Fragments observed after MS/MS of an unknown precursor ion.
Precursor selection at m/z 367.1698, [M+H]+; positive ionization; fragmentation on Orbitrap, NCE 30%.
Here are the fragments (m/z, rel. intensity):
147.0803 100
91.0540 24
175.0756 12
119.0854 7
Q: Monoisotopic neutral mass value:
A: 366.1613
Q: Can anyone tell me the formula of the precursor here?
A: C18H27N2O4S+
Q: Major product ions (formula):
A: 175.0756 C11H11O2+, 147.0803 C10H11O+, 119.0854 C9H11+, 91.0540 C7H7+
Q: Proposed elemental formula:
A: C18H26N2O4S
Q: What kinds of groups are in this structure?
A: amide; methoxy; sulfonamide; benzene ring; piperidine
Q: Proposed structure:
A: CCS(=O)(=O)N1CCC(NC(=O)C2(c3ccccc3OC)CC2)CC1
